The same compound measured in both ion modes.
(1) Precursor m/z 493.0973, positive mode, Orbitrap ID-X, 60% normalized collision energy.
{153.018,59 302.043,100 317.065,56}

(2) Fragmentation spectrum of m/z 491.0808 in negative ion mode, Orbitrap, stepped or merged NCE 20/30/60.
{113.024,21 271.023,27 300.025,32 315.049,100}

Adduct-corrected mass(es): 492.0900 from 493.0973 as [M+H]+; 492.0881 from 491.0808 as [M-H]-.
Formula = C22H20O13
Fragments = from the [M-H]- precursor, 315.049 C16H11O7-, 300.025 C15H8O7-, 271.023 C14H7O6-, 113.024 C5H5O3-
Class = Phenylpropanoids and polyketides > Flavonoids > Flavonoid glycosides
Name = Isorhamnetin 3-glucuronide
Smiles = COc1cc(-c2oc3cc(O)cc(O)c3c(=O)c2OC2OC(C(=O)O)C(O)C(O)C2O)ccc1O
